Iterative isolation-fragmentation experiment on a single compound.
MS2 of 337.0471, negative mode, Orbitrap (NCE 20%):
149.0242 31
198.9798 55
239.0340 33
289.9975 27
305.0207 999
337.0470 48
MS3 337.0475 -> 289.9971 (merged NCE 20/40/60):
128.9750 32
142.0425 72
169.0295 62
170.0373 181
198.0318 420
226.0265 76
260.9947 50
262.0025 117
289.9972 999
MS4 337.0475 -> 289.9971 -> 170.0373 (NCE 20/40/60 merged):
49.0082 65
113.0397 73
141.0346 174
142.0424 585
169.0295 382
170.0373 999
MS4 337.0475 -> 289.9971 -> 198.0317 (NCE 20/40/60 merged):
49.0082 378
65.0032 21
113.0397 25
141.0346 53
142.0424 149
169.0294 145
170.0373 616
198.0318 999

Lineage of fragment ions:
C16H14ClO6- -(C2H7O)-> C14H7ClO5-
ADDUCT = [M-H]-
FORMULA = C16H15ClO6
CLASS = Benzene and substituted derivatives / Benzophenones
NP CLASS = Polyketides / Phloroglucinols
SMILES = COc1cc(O)c(C(=O)c2c(C)cc(O)cc2OC)c(O)c1Cl
NAME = Griseophenone B
